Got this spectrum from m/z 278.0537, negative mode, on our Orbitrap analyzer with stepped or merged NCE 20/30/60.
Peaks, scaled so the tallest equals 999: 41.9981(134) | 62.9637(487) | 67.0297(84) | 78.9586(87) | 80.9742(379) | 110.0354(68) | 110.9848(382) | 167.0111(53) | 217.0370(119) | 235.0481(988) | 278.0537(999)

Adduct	[M-H]-
Candidate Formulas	C12H19Cl2NS (-2.0 ppm), C8H14N3O6P (-3.7 ppm), C10H17NO4S2 (+3.9 ppm); 19 CHNOPSFCl formulas within 5 ppm
Formula	C8H14N3O6P
Precursor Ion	C8H13N3O6P-
Fragments	235.0481 C7H12N2O5P-; 110.9848 CH4O4P-; 62.9637 O2P-
Diagnostic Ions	78.9586 = metaphosphate, 41.9981 = cyanate
Smiles	Nc1ccn(CC(CO)OCP(=O)(O)O)c(=O)n1
Name	Cidofovir
